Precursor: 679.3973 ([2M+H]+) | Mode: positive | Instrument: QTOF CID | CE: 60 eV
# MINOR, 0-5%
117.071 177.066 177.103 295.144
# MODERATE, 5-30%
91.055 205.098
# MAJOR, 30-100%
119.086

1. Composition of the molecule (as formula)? C20H25N3O2
2. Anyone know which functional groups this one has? amide; urea; benzene ring
3. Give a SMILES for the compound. CCNC(=O)c1cccc(CNC(=O)NCc2ccc(CC)cc2)c1
